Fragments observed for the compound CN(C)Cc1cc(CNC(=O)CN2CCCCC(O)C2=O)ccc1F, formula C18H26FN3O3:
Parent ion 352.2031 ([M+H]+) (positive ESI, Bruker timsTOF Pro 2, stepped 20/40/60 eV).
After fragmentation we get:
77.039 : 2
85.065 : 3
96.081 : 3
98.097 : 2
103.055 : 8
105.070 : 2
109.045 : 2
114.092 : 23
118.066 : 2
123.061 : 35
138.072 : 19
142.087 : 16
150.072 : 7
170.082 : 10
279.151 : 3
352.204 : 100
CCS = 174.6
